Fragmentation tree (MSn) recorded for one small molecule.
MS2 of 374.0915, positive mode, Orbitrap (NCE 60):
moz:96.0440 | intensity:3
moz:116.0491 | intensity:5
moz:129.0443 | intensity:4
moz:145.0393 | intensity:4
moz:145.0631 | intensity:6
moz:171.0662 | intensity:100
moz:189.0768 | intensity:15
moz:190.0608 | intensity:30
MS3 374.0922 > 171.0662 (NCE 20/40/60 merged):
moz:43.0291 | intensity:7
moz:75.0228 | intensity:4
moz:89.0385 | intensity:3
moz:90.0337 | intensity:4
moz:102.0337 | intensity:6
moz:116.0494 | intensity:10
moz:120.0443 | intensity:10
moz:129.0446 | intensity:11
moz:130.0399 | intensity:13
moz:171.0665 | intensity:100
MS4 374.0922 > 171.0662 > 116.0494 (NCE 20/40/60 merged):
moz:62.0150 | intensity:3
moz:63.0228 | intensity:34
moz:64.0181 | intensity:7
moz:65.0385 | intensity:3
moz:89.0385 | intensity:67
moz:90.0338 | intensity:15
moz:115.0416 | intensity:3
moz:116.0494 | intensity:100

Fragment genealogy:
C16H16N5O4S+ -(C7H9NO4S)-> C9H7N4+ -(CHN3)-> C8H6N+
Precursor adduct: [M+H]+. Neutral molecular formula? C16H15N5O4S. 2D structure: CCOc1ncccc1S(=O)(=O)NC(=O)c1ccc(-n2cnnc2)cc1.
